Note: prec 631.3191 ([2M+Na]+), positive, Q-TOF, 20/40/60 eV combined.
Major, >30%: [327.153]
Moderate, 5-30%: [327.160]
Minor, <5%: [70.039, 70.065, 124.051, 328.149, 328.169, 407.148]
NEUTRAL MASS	304.1648
FORMULA	C14H20N6O2
GROUPS	amide; pyrrolidine
SMILES	CC(C)c1nc(C2CCCN2C(=O)CCn2cncn2)no1
